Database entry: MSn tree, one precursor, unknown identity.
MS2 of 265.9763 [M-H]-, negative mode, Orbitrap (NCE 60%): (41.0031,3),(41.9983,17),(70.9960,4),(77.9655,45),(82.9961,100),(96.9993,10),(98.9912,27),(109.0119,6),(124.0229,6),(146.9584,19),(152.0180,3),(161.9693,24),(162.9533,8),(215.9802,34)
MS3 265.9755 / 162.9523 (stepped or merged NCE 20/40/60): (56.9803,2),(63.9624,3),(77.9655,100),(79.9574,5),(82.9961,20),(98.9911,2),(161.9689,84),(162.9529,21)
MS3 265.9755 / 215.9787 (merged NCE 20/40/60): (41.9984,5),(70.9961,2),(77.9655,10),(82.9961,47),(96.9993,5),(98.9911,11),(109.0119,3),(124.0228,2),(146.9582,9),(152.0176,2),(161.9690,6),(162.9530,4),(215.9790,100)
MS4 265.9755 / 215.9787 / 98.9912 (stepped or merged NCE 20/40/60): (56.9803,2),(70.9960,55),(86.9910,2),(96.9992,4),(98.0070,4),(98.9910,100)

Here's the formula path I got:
C8H6F2NO3S2-, minus CF2 gives C7H6NO3S2-
What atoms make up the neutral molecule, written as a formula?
C8H7F2NO3S2
Translate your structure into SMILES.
O=C(NS(=O)(=O)c1cccs1)C1CC1(F)F
